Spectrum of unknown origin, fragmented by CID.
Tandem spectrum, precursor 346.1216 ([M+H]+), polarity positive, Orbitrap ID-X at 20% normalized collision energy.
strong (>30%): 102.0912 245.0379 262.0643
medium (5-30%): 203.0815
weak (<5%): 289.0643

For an [M+H]+ ion, the uncharged species has mass 346.1216 - 1.0073 = 345.1143 Da.
Mass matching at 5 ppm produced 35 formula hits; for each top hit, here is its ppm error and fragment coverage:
C9H23N5O5S2 +0.8 ppm, 100%
C17H19N3O3S -1.1 ppm, 100%
C12H20ClN7OS +1.4 ppm, 100%
C14H17F2N3O5 +2.0 ppm, 100%
C10H19N9OS2 -3.1 ppm, 100%
In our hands C17H19N3O3S and C9H23N5O5S2 covered the product ions equally; we went with C17H19N3O3S (-1.1 ppm, RDBE 10).
Top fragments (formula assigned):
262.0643 C12H12N3O2S+, loss of C5H8O
245.0379 C12H9N2O2S+, loss of C5H11NO
203.0815 C11H11N2O2+, loss of C6H9NOS
102.0912 C5H12NO+, loss of C12H8N2O2S
Possible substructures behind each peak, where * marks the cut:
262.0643 *NC(=S)Nc1cccc(NC(=O)c2ccco2)c1
245.0379 *C(=S)Nc1cccc(NC(=O)c2ccco2)c1
203.0815 *Nc1cccc(NC(=O)c2ccco2)c1
102.0912 *NC(=O)CCCC
This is N-(3-{[(pentanoylamino)carbothioyl]amino}phenyl)-2-furamide (C17H19N3O3S): CCCCC(=O)NC(=S)Nc1cccc(NC(=O)c2ccco2)c1
